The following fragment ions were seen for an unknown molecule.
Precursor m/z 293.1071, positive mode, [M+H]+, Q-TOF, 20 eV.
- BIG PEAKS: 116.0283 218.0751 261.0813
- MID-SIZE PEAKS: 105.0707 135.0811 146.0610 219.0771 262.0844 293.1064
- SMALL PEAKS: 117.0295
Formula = C13H16N4O2S
Smiles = COCc1cccc(CNC(=O)Nc2nnc(C)s2)c1
